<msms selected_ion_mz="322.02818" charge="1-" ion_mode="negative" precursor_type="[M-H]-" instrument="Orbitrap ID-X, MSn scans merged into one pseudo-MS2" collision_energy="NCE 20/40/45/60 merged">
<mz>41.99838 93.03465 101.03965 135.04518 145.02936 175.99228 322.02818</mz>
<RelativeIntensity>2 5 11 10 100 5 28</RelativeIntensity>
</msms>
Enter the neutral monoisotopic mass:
323.0365
Formulas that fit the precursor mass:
C9H12ClFN5O3P (+1.3 ppm), C15H11ClFNO4 (-1.9 ppm), C16H9N3O3S (-3.1 ppm); 46 CHNOPSFCl formulas within 5 ppm
Deduce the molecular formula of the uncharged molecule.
C16H9N3O3S
Q: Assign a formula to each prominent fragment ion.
175.99228 C7H2N3OS-, 145.02936 C9H5O2-, 101.03965 C8H5-
SMILES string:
O=C(Nc1ccc2nsnc2c1)c1coc2ccccc2c1=O
